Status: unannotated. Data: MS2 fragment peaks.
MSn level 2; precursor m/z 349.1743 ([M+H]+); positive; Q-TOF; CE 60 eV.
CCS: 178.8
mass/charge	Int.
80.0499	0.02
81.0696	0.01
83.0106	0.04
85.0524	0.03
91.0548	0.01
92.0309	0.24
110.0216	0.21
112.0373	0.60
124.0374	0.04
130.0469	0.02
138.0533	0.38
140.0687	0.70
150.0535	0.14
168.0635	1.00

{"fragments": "168.0635 C6H9F3NO+; 150.0535 C6H7F3N+; 140.0687 C5H9F3N+; 138.0533 C5H7F3N+; 112.0373 C3H5F3N+; 110.0216 C3H3F3N+; 92.0309 C3H4F2N+; 83.0106 C2H2F3+", "formula": "C16H23F3N2O3", "groups": "amide; tertiary amine; morpholine; trifluoromethyl", "smiles": "FC(F)(F)CN1CCOCC1C(=O)NC1C2CCOC2C12CCC2"}
